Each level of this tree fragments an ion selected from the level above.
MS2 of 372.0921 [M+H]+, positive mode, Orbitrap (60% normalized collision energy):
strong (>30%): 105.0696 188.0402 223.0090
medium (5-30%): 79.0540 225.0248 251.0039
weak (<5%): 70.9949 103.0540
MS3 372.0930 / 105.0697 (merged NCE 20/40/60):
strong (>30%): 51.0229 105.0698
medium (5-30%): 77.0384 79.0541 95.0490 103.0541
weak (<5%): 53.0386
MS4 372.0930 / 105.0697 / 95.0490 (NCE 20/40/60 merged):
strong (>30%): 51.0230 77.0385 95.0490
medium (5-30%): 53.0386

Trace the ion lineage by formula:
C19H19ClN3OS+, minus C11H10ClN3OS gives C8H9+
Neutral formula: C19H18ClN3OS
Identify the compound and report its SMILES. O=C(Cc1csc(Nc2cccc(Cl)c2)n1)NCCc1ccccc1
